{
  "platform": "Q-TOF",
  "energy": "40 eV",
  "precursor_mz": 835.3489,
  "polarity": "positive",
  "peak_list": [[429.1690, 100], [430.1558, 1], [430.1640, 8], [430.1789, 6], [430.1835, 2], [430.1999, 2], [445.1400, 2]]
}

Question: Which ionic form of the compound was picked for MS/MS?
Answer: [2M+Na]+
Question: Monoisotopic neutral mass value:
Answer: 406.1805
Question: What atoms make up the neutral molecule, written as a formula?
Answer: C23H23FN4O2
Question: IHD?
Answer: 14
